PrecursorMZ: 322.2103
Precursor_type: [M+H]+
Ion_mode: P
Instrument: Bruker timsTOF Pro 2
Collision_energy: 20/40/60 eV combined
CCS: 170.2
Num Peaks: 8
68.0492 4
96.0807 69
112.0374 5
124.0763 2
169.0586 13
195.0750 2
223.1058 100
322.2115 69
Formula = C15H26F3N3O
Name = 2-[3-(azepan-1-yl)piperidin-1-yl]-N-(2,2,2-trifluoroethyl)acetamide
Smiles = O=C(CN1CCCC(N2CCCCCC2)C1)NCC(F)(F)F
